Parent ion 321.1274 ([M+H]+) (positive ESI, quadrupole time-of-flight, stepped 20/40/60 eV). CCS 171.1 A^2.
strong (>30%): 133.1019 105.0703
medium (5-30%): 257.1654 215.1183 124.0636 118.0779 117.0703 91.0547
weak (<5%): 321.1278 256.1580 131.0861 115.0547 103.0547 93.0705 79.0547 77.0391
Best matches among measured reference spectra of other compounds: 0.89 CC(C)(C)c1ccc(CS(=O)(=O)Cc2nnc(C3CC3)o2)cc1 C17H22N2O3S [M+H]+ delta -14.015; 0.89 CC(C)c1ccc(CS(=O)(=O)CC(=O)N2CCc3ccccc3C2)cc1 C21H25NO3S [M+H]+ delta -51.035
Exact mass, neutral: 320.1195
Candidate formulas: C16H20N2O3S (+2.1 ppm), C14H22FO5P (+3.9 ppm), C8H16F4N6O3 (-5.9 ppm); 55 CHNOPSFCl formulas within 10 ppm
Chemical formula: C16H20N2O3S
Major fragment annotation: 133.1019 C10H13+, 131.0861 C10H11+, 124.0636 C6H8N2O+, 118.0779 C9H10+, 117.0703 C9H9+, 105.0703 C8H9+, 91.0547 C7H7+, 79.0547 C6H7+
Anything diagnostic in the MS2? 91.0547 = benzyl/tropylium, 77.0391 = phenyl
Suggested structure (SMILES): CC(C)c1ccc(CS(=O)(=O)Cc2nnc(C3CC3)o2)cc1
